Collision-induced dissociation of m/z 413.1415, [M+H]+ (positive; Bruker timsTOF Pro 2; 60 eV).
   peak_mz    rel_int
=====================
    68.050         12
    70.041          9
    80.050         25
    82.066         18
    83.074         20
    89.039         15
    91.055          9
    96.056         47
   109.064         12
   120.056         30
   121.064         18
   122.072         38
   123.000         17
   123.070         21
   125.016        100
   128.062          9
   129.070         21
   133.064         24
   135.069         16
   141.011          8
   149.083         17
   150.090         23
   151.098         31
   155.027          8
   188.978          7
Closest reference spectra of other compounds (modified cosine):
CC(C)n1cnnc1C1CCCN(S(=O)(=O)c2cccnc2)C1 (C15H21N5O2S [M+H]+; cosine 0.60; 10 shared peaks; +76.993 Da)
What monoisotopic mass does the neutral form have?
412.1336
Which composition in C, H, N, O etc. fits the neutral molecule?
C18H25ClN4O3S
Can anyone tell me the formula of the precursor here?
C18H26ClN4O3S+
Informative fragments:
125.016 = chlorobenzyl
Compound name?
1-[3-chloro-5-(methoxymethyl)benzenesulfonyl]-3-[4-(propan-2-yl)-4H-1,2,4-triazol-3-yl]piperidine
Annotation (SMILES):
COCc1cc(Cl)cc(S(=O)(=O)N2CCCC(c3nncn3C(C)C)C2)c1
